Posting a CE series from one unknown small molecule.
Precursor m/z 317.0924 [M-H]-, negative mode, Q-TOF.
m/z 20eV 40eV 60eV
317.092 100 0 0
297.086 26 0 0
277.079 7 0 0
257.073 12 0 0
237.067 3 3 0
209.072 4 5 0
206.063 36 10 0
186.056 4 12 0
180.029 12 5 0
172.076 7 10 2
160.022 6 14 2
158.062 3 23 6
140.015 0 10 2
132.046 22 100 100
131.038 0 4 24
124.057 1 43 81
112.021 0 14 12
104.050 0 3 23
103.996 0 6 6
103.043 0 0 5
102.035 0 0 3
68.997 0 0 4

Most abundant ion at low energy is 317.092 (C14H13F4N2O2-); at high energy it is 132.046 (C8H6NO-).
FORMULA	C14H14F4N2O2
SMILES	Cc1ccc(F)c(NC(=O)C2CC(=O)N(CC(F)(F)F)C2)c1
NAME	N-(2-fluoro-5-methylphenyl)-5-oxo-1-(2,2,2-trifluoroethyl)pyrrolidine-3-carboxamide
